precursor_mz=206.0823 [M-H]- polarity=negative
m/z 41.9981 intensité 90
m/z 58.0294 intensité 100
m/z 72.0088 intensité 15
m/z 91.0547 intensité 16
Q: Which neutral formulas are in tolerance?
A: C11H13NO3 (+0.2 ppm), C9H15F2NS (+1.2 ppm), C6H14ClN5O (+4.3 ppm)
Q: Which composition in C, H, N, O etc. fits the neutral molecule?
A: C11H13NO3
Q: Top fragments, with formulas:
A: 91.0547 C7H7-, 58.0294 C2H4NO-, 41.9981 CNO-
Q: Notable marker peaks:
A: 41.9981 = cyanate
Q: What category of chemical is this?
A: Amino acids, peptides, and analogues
Q: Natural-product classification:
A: Amino acids and Peptides / Small peptides
Q: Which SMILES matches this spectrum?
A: CC(=O)NC(Cc1ccccc1)C(=O)O
Q: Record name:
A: N-Acetyl-L-phenylalanine
Q: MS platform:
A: Orbitrap ID-X
Q: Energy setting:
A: NCE 60%
